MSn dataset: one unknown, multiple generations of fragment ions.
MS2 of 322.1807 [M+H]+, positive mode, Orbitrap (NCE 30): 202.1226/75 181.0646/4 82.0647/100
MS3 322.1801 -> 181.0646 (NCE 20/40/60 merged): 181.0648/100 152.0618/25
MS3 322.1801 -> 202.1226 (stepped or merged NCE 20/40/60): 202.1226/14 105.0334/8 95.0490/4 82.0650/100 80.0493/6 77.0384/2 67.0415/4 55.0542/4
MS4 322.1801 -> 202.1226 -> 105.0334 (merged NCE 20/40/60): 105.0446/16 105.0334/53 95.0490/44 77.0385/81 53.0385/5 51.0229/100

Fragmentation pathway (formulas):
C21H24NO2+ -(C8H8O)-> C13H16NO+ -(C6H11N)-> C7H5O+
Formula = C21H23NO2
Class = Organooxygen compounds
Smiles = O=C(CC1CCCC(CC(=O)c2ccccc2)N1)c1ccccc1
Name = 2-(6-phenacylpiperidin-2-yl)-1-phenylethanone
